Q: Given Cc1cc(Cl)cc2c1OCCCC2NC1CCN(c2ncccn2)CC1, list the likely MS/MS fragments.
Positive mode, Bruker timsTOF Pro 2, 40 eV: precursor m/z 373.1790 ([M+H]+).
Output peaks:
108.056, 175 (C5H6N3+); 131.087, 149 (C10H11+); 134.072, 63 (C7H8N3+); 139.032, 999 (C8H8Cl+); 145.066, 123 (C10H9O+); 154.124, 28 (C9H16NO+); 155.026, 56 (C8H8ClO+); 159.081, 426 (C11H11O+); 160.089, 983; 162.103, 387 (C9H12N3+); 167.027, 235 (C9H8ClO+); 167.063, 132 (C10H12Cl+); 177.047, 30 (C11H10Cl+); 179.130, 29 (C9H15N4+); 180.035, 28; 195.058, 999 (C11H12ClO+)
